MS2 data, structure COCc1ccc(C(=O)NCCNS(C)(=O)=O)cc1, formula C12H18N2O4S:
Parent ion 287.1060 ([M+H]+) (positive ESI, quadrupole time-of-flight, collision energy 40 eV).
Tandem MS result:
FAINT (0-5%):
118.041 [C8H6O+]
MODERATE (5-30%):
121.066 [C8H9O+]
INTENSE (30-100%):
89.039 [C7H5+] / 149.061 [C9H9O2+]
